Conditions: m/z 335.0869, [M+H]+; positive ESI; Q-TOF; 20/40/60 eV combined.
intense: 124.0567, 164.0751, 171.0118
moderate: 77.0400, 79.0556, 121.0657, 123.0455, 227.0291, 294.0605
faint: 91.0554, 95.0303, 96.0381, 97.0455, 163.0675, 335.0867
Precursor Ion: C16H16FN2O3S+
Formula: C16H15FN2O3S
Groups: methoxy; aniline nitrogen; nitrile; sulfonamide; benzene ring; aryl fluoride
Smiles: COc1ccccc1S(=O)(=O)N(CCC#N)c1ccc(F)cc1
